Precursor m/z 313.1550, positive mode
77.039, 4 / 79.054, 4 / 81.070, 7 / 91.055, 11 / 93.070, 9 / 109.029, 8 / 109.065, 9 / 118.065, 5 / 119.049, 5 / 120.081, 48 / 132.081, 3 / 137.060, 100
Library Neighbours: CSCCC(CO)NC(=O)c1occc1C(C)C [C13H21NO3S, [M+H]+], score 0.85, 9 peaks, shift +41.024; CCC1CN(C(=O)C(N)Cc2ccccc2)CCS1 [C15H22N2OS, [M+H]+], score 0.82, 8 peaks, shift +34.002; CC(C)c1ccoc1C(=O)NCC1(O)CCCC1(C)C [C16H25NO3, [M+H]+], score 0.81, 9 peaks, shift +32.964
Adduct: [M+H]+
Neutral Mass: 312.1474
Candidate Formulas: C18H20N2O3 (+1.1 ppm), C11H26ClN4O2P (-1.5 ppm), C13H21ClN6O (+3.8 ppm), C12H21N6O2P (+4.4 ppm); 37 CHNOPSFCl formulas within 10 ppm
Formula: C18H20N2O3
Smiles: CC(C)c1ccoc1C(=O)NCC(=O)N1Cc2ccccc2C1
Instrument: Bruker timsTOF Pro 2
Collision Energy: 40 eV
Ccs: 179.2
